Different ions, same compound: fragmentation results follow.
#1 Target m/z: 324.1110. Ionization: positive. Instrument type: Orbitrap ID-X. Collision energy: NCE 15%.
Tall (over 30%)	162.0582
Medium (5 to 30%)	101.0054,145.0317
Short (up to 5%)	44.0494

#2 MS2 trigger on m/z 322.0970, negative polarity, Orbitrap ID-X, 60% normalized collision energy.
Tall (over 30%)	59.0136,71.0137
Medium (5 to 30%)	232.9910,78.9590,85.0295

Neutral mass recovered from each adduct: 323.1037 from 324.1110 as [M+H]+; 323.1043 from 322.0970 as [M-H]-.
{"formula": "C12H21NO7S", "fragments": "from the [M-H]- precursor, 85.0295 C4H5O2-; 71.0137 C3H3O2-; 59.0136 C2H3O2-", "class": "Lipids and lipid-like molecules > Fatty Acyls", "smiles": "CSC=CC(=O)NCCOC1OC(CO)C(O)C(O)C1O", "name": "Entadamide-a-beta-d-glucopyranoside"}
